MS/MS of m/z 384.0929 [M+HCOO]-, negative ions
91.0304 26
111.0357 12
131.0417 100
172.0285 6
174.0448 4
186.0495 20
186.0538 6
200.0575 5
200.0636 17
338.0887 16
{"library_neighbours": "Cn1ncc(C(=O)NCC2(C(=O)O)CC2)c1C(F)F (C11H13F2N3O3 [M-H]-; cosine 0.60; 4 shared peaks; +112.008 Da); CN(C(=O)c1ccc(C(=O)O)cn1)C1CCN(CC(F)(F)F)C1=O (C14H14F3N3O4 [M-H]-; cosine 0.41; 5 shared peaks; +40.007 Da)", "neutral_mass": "339.0950", "formula": "C16H16ClF2N3O", "groups": "amide, benzene ring, pyrazole, aryl chloride", "smiles": "Cn1cc(C(=O)NC2CC(c3ccccc3Cl)C2)c(C(F)F)n1", "instrument": "Bruker timsTOF Pro 2", "collision_energy": "40 eV", "ccs": "192.4"}
